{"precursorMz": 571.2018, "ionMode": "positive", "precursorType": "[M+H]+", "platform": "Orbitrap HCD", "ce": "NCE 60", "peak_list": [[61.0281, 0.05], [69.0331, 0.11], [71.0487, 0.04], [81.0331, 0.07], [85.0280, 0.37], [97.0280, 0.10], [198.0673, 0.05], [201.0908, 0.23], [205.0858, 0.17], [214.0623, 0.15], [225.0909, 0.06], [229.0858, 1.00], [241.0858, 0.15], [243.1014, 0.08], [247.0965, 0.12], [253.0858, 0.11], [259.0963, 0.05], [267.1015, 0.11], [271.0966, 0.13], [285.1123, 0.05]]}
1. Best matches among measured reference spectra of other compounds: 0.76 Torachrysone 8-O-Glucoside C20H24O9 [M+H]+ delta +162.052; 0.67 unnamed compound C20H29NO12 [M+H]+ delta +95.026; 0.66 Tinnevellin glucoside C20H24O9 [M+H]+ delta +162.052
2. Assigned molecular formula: C26H34O14
3. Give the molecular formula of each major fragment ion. 229.0858 C14H13O3+, 214.0623 C13H10O3+, 205.0858 C12H13O3+, 201.0908 C13H13O2+, 85.0280 C4H5O2+
4. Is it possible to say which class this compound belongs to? Organic oxygen compounds > Organooxygen compounds
5. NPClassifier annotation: Polyketides / Naphthalenes
6. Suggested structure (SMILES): COc1cc(OC2OC(COC3OC(CO)C(O)C(O)C3O)C(O)C(O)C2O)c2c(O)c(C(C)=O)c(C)cc2c1
7. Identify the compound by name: Torachrysone gentiobioside
8. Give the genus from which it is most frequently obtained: Senna
